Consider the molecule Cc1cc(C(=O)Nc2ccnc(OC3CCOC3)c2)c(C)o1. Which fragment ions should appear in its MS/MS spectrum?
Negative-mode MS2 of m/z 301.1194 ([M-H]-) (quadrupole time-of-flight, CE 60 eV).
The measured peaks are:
109.041;100 C5H5N2O-
108.046;18 C6H6NO-
68.015;13
149.072;12 C8H9N2O-
159.056;11 C9H7N2O-
106.066;9 C7H8N-
108.033;7 C5H4N2O-
93.036;6 C6H5O-
135.020;6 C6H3N2O2-
120.046;4 C7H6NO-
187.052;4 C10H7N2O2-
80.050;3 C5H6N-
67.031;3
107.062;3 C6H7N2-
CCS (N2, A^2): 181.6
